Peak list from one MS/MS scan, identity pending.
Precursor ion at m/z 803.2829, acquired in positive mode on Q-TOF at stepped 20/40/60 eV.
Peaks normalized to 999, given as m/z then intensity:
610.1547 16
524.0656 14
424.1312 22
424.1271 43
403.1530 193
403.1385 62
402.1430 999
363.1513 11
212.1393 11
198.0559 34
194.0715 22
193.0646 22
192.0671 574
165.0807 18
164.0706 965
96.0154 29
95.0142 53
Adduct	[2M+H]+
Precursor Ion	C46H39N6O8+
Fragments	402.1430 C23H20N3O4+, 192.0671 C10H10NO3+, 164.0706 C9H10NO2+
Formula	C23H19N3O4
Groups	amide; benzene ring; pyrrolidine; furan
Smiles	O=C(Nc1ccc(-c2nc3ccccc3o2)cc1)C1CCCN1C(=O)c1ccco1
